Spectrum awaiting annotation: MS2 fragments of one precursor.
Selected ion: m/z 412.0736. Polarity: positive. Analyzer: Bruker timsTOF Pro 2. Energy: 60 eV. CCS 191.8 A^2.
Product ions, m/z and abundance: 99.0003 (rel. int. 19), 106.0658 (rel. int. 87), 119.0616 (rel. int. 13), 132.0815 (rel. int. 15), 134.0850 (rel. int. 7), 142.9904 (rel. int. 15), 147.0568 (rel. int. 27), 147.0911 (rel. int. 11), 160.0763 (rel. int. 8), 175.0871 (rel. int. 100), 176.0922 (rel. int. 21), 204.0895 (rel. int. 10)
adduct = [M+NH4]+
precursor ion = C17H19ClN3O5S+
formula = C17H15ClN2O5S
rdbe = 11
smiles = c1(S(=O)(=O)Nc2ccc(CN3C(=O)CCC3=O)cc2)cccc(Cl)c1O
